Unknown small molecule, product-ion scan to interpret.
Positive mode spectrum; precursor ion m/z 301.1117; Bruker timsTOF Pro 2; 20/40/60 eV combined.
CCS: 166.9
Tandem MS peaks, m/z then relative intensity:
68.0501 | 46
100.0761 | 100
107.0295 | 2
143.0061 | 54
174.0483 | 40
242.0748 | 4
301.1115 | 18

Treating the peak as [M+H]+ leaves a neutral of 301.1117 - 1.0073 = 300.1044 Da.
Candidate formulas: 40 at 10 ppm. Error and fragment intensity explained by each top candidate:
C14H18ClFN2O2 +1.1 ppm, 100%
C13H18FN2O3P +1.7 ppm, 100%
C12H14F2N4O3 +3.4 ppm, 100%
Fragments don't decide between C14H18ClFN2O2 and C12H14F2N4O3 here. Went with C14H18ClFN2O2 (+1.1 ppm, RDBE 6).
Fragment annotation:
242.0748 C12H14ClFNO+, loss of C2H5NO
174.0483 C8H10ClFN+, loss of C6H9NO2
143.0061 C7H5ClF+, loss of C7H14N2O2
100.0761 C5H10NO+, loss of C9H9ClFNO
68.0501 C4H6N+, loss of C10H13ClFNO2
Candidate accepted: COC1CNC(C(=O)N(C)Cc2ccc(F)cc2Cl)C1, C14H18ClFN2O2.
